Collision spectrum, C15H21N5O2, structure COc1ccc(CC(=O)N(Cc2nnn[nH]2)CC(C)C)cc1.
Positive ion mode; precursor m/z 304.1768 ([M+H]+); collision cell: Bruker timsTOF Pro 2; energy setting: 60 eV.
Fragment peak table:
{"m_z": [77.0393, 78.0471, 91.0550, 106.0418, 121.0652], "abundance": [17, 12, 16, 4, 100]}
